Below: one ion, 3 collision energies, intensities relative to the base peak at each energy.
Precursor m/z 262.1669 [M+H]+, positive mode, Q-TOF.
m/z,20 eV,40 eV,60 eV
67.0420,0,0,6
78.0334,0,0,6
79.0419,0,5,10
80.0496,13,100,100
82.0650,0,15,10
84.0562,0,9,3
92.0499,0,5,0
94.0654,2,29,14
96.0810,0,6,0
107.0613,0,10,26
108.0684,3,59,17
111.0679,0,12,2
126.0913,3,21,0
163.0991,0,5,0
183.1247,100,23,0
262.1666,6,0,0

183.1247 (C8H15N4O+) is most intense at low collision energy but is overtaken by 80.0496 (C5H6N+) at high collision energy.
Molecular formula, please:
C13H19N5O
Compound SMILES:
COC1CN(Cc2cc[nH]c2)CC1c1cn(C)nn1
